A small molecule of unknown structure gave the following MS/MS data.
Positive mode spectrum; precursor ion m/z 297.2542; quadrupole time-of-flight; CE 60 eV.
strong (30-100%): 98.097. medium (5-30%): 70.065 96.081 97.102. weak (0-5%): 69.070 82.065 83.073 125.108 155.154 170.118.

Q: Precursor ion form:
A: [M+H]+
Q: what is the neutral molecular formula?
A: C17H32N2O2
Q: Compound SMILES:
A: CCC(OC1CCCC(C)C1)C(=O)NC1CCN(C)CC1
